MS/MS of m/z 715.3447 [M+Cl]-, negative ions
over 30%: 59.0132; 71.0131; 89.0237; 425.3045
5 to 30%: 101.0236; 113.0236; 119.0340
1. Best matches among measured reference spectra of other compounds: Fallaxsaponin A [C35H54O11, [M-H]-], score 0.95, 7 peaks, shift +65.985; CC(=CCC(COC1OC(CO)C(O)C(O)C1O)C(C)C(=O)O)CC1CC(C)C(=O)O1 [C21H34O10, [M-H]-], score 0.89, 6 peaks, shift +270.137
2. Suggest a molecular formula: C36H56O12
3. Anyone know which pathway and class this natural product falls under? Terpenoids / Triterpenoids / Oleanane triterpenoids
4. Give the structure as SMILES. OC(=O)C1(C)C(OC2OC(CO)C(O)C(O)C2O)C(O)CC2(C)C1CCC1(C)C2CC=C2C3CC(C)(C)CCC3(C(=O)O)CCC21CO
5. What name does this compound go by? Tenuifolin
6. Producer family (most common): Polygalaceae
7. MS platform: Orbitrap ID-X
8. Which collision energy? NCE 60%
